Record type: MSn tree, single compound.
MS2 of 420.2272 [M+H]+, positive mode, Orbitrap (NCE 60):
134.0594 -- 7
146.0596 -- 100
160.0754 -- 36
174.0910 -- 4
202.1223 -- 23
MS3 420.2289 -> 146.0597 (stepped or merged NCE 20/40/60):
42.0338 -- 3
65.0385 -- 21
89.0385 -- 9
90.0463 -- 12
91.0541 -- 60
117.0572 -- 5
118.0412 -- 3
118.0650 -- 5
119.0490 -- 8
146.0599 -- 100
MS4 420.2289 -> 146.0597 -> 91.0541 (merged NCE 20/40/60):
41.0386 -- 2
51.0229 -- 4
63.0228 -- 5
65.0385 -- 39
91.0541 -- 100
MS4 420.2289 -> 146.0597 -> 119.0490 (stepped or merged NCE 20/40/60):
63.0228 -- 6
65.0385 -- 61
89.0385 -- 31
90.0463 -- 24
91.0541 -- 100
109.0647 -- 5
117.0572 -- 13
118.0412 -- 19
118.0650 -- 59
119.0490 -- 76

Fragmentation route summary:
C25H30N3O3+ -(C16H22N2O2)-> C9H8NO+ -(C2HNO)-> C7H7+
C25H30N3O3+ -(C16H22N2O2)-> C9H8NO+ -(CHN)-> C8H7O+
Question: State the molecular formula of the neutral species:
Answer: C25H29N3O3
Question: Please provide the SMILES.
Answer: COc1ccc2[nH]cc(CCNC(=O)C(CC(C)C)N3Cc4ccccc4C3=O)c2c1
Question: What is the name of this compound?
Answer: EiM08-27871
